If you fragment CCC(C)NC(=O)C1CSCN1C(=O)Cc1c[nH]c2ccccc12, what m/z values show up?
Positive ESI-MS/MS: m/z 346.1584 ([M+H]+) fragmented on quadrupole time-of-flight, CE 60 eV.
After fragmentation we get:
{"mz": [88.022, 97.011, 103.054, 103.059, 104.068, 130.063, 130.067, 170.081, 183.151], "RelativeIntensity": [42, 29, 44, 17, 22, 36, 100, 21, 2], "label": ["C3H6NS+", "", "", "", "", "", "C9H8N+", "", ""]}
